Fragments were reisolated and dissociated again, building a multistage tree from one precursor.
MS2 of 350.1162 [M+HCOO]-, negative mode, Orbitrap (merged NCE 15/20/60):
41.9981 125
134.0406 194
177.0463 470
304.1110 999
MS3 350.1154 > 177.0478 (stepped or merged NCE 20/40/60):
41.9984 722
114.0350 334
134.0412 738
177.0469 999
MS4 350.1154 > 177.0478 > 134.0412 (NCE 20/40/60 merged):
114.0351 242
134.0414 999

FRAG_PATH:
C16H17FN3O5- -(C7H11NO4)-> C9H6FN2O- -(CHNO)-> C8H5FN-
Q: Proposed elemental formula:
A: C15H16FN3O3
Q: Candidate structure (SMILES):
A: NC(=O)C1(O)CCN(C(=O)c2cc3c(F)cccc3[nH]2)CC1
